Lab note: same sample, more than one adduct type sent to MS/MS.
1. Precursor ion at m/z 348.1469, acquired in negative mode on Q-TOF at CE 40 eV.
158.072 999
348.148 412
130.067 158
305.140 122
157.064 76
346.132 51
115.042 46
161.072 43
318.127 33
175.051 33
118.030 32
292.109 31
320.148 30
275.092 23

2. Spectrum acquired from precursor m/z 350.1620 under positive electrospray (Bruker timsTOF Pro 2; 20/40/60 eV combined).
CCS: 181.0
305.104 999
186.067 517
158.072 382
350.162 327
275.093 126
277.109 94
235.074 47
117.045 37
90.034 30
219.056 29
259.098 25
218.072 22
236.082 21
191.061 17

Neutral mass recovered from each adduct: 349.1542 from 348.1469 as [M-H]-, 349.1547 from 350.1620 as [M+H]+.
Q: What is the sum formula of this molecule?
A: C19H19N5O2
Q: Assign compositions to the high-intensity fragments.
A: from the [M+H]+ precursor, 305.104 C17H13N4O2+, 277.109 C16H13N4O+, 275.093 C16H11N4O+, 186.067 C10H8N3O+, 158.072 C9H8N3+
Q: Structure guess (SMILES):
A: Cc1nc(-c2cccc(C(=O)Nc3cccc(C(=O)N(C)C)c3)c2)n[nH]1
